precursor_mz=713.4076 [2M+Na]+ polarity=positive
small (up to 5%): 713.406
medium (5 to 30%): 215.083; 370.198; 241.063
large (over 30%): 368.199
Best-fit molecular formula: C16H31N3O3S. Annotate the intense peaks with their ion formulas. 215.083 C7H16N2NaO2S+. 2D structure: CS(=O)(=O)NCC1CCCCN1C(=O)NC1CCCCCCC1. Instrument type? Bruker timsTOF Pro 2. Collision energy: stepped 20/40/60 eV. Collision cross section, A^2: 262.4.
